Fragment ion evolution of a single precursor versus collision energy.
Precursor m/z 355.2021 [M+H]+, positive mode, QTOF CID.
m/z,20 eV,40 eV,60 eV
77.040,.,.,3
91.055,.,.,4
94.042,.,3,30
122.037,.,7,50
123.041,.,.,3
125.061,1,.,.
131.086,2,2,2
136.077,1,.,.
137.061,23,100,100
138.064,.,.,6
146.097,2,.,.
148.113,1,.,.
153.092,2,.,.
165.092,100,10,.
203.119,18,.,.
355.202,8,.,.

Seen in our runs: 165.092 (C10H13O2+) tops the low-energy scan, 137.061 (C8H9O2+) tops the high-energy scan.
1. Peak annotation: 203.119 C12H15N2O+; 165.092 C10H13O2+; 137.061 C8H9O2+; 122.037 C7H6O2+; 94.042 C6H6O+
2. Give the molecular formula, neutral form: C21H26N2O3
3. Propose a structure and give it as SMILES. CCOc1ccc(CNC(=O)NC2Cc3ccccc3C2C)cc1OC
